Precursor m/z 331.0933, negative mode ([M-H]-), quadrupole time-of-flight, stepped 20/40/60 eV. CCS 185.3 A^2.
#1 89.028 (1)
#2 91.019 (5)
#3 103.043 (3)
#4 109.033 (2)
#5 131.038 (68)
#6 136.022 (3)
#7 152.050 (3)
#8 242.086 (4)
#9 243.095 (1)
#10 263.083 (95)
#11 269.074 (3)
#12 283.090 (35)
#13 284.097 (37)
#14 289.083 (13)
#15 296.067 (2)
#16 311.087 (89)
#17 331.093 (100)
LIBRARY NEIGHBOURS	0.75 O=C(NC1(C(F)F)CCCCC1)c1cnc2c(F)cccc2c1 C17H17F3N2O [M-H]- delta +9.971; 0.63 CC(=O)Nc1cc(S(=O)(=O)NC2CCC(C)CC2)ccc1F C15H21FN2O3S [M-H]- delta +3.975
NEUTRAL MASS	332.0995
CANDIDATE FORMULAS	C17H17FN2O2S (+3.3 ppm), C17H12N6O2 (-4.8 ppm), C12H26ClO4PS (+8.4 ppm); 80 CHNOPSFCl formulas within 10 ppm
FORMULA	C17H17FN2O2S
PRECURSOR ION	C17H16FN2O2S-
NEUTRAL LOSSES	FH (hydrogen fluoride) to 311.087
SMILES	CSCc1ccc(NC(=O)c2ccc(F)c(NC(C)=O)c2)cc1
NAME	3-acetamido-4-fluoro-N-{4-[(methylsulfanyl)methyl]phenyl}benzamide
